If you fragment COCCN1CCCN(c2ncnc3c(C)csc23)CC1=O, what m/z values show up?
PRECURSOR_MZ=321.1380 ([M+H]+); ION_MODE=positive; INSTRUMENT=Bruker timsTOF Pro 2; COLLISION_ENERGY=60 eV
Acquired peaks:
220.0911 3 C11H14N3S+
204.0593 5 C10H10N3S+
192.0600 8 C9H10N3S+
178.0442 100 C8H8N3S+
177.0491 4 C9H9N2S+
166.0444 5 C7H8N3S+
165.0492 5
164.0408 4
151.0332 37 C7H7N2S+
150.0248 18 C7H6N2S+
149.0176 23 C7H5N2S+
124.0224 11
